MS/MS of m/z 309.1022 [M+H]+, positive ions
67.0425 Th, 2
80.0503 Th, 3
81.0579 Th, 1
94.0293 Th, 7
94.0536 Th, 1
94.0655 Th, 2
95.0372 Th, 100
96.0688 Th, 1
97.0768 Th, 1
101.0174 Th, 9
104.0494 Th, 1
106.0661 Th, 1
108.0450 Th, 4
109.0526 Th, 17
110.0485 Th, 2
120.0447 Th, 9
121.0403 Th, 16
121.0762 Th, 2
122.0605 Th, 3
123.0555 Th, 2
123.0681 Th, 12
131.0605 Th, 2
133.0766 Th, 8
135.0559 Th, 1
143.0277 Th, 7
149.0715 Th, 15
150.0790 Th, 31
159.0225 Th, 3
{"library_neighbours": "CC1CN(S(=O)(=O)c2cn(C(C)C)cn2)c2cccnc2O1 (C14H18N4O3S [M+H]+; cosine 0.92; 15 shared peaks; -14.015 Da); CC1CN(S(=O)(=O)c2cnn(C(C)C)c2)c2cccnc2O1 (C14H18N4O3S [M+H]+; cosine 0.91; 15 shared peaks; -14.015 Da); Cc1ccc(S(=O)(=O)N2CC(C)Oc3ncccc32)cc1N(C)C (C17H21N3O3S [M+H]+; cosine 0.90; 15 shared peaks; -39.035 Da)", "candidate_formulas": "C14H22Cl2O3 (+1.1 ppm), C13H16N4O3S (+2.0 ppm), C12H18ClFN2O4 (+3.3 ppm), C15H17ClN2O3 (+7.0 ppm), C16H18FO3P (-9.2 ppm); 56 CHNOPSFCl formulas within 10 ppm", "formula": "C13H16N4O3S", "groups": "sulfonamide; pyridine; imidazole", "smiles": "Cc1nc(S(=O)(=O)N2CC(C)Oc3ncccc32)cn1C", "instrument": "Bruker timsTOF Pro 2", "collision_energy": "40 eV", "ccs": "168.0"}
